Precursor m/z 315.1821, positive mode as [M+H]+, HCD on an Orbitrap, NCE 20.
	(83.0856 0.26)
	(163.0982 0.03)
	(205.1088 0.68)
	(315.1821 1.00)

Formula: C17H22N4O2
Fragments: 205.1088 C10H13N4O+; 83.0856 C6H11+
Smiles: C1CCCC(C(=O)Nc2nc(C)cc(C)c2-c2noc(C)n2)C1
Name: N-[4,6-DIMETHYL-3-(5-METHYL-1,2,4-OXADIAZOL-3-YL)PYRIDIN-2-YL]CYCLOHEXANECARBOXAMIDE
